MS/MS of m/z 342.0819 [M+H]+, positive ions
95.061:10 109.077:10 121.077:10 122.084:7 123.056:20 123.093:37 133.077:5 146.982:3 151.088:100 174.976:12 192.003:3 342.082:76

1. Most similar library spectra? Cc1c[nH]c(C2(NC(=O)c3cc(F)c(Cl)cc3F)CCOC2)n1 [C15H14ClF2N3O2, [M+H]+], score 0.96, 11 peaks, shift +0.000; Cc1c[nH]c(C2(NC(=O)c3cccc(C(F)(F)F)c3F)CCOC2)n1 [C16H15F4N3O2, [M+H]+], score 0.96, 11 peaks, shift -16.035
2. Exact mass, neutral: 341.0743
3. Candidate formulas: C16H18ClFNO2P (-0.4 ppm), C15H14ClF2N3O2 (+1.1 ppm), C8H8F5N9O (-7.5 ppm); 89 CHNOPSFCl formulas within 10 ppm
4. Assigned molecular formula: C15H14ClF2N3O2
5. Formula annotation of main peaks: 192.003 C7H5ClF2NO+; 174.976 C7H2ClF2O+
6. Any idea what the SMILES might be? Cc1c[nH]c(C2(NC(=O)c3cc(F)c(F)cc3Cl)CCOC2)n1
7. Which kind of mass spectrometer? Bruker timsTOF Pro 2
8. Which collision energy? 20/40/60 eV combined
9. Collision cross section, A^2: 173.9
